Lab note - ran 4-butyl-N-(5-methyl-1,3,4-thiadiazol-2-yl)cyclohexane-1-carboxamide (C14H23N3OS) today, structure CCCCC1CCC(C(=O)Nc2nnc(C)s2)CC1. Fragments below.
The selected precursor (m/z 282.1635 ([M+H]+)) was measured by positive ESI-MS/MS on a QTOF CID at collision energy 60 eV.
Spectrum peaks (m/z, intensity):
69.0699:49[C5H9+] 74.0062:93 75.0012:671 83.0854:111[C6H11+] 99.0012:243[C3H3N2S+] 116.0280:999[C3H6N3S+]
CCS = 176.6
